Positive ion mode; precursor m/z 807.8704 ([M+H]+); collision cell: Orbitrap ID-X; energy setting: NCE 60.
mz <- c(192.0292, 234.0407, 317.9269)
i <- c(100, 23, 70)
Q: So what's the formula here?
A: C18H24I3N3O9
Q: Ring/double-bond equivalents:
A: 7
Q: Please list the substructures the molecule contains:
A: amide, alcohol, benzene ring
Q: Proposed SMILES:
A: O=C(NCC(O)CO)c1c(I)c(C(=O)NCC(O)CO)c(I)c(N(CCO)C(=O)CO)c1I
Q: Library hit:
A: ioversol
